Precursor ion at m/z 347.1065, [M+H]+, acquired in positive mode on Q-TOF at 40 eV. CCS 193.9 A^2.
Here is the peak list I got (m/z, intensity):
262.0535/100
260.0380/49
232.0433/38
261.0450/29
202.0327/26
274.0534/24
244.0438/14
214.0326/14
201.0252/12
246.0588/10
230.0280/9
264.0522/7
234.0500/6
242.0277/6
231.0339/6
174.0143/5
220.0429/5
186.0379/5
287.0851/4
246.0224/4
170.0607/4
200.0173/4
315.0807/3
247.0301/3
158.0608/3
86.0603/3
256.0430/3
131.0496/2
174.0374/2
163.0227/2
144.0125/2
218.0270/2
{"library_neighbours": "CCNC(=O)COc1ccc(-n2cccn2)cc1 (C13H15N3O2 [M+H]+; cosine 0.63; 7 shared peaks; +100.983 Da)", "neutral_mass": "346.0987", "formula": "C17H18N2O4S", "precursor_ion": "C17H19N2O4S+", "smiles": "c1(OCC(=O)NCC)ccc(C=Cc2ncc(C(=O)OC)s2)cc1"}
